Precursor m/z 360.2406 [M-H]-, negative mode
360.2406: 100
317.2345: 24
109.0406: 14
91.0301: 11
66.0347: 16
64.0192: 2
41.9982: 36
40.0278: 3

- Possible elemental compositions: C19H31N5O2 (+0.3 ppm), C14H31F4N5O (+3.9 ppm), C18H35NO6 (+4.0 ppm); 8 CHNOPSFCl formulas within 5 ppm
- Molecular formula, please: C19H31N5O2
- Assign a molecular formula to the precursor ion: C19H30N5O2-
- Neutral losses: CHNO (isocyanic acid) to 317.2345
- Structural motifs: amide; tertiary amine; piperidine
- Enter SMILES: C1CN(C)CCC1N1CCC(CCNC(=O)c2ccc(C(N)=O)[nH]2)CC1
- Instrument: Orbitrap ID-X, MSn scans merged into one pseudo-MS2
- Which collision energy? stepped or merged NCE 20/40/45/60
